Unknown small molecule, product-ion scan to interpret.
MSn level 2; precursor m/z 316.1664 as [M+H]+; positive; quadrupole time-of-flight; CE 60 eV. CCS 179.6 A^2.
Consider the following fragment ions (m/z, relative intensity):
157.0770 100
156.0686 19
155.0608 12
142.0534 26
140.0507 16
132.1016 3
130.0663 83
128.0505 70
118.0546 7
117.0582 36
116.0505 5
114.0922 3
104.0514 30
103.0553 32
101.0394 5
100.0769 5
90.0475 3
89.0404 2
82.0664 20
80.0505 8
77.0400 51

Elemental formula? C17H21N3O3. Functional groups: amide, alcohol, methoxy, benzene ring, pyrrolidine, pyrazole. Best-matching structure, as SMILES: COC1CC(CO)N(C(=O)Cc2cnn(-c3ccccc3)c2)C1. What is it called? 1-[(2S,4S)-2-(hydroxymethyl)-4-methoxypyrrolidin-1-yl]-2-(1-phenyl-1H-pyrazol-4-yl)ethan-1-one.
